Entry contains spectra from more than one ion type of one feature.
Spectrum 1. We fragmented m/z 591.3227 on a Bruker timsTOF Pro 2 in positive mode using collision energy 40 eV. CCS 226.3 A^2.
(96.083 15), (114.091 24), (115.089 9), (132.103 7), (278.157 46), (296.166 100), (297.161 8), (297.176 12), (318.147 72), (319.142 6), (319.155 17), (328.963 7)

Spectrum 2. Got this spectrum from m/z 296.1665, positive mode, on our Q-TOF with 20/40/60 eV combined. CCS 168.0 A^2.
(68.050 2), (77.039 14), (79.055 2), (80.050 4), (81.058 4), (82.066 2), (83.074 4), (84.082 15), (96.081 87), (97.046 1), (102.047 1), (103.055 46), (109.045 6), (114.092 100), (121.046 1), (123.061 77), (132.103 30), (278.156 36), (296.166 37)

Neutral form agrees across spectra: 295.1577 from 591.3227 as [2M+H]+; 295.1592 from 296.1665 as [M+H]+.
FORMULA: C16H22FNO3
FRAGMENTS: from the [M+H]+ precursor, 278.156 C16H21FNO2+, 132.103 C6H14NO2+, 123.061 C8H8F+, 114.092 C6H12NO+, 96.081 C6H10N+
NAME: 3-(4-fluorophenyl)-1-[3-hydroxy-3-(hydroxymethyl)piperidin-1-yl]butan-1-one
SMILES: CC(CC(=O)N1CCCC(O)(CO)C1)c1ccc(F)cc1
